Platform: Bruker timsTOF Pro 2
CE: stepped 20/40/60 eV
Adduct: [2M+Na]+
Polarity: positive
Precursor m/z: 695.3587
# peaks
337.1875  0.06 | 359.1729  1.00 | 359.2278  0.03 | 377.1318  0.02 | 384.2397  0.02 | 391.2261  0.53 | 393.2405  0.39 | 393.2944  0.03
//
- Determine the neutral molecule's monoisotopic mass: 336.1838
- What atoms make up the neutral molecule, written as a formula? C21H24N2O2
- Which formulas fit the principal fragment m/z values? 359.1729 C21H24N2NaO2+
